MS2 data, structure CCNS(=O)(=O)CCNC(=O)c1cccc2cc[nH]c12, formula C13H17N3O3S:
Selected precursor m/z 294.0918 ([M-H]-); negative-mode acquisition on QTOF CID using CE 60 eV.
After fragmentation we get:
63.9636; 59 O2S-
64.9711; 22 HO2S-
93.0028; 7 C2H5O2S-
107.0069; 11
114.0339; 16
114.0370; 43
116.0500; 48 C8H6N-
116.0539; 22
141.0460; 100 C9H5N2-
Collision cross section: 158.8
